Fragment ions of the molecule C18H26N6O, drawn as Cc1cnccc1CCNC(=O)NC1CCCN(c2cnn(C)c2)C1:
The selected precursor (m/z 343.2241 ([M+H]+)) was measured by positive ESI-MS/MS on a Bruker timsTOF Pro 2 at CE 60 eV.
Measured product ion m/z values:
77.039  5 C6H5+; 95.061  7 C5H7N2+; 108.056  31 C5H6N3+; 120.081  100 C8H10N+; 122.072  5 C6H8N3+; 136.087  14 C7H10N3+; 164.119  22 C9H14N3+
CCS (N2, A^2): 178.1
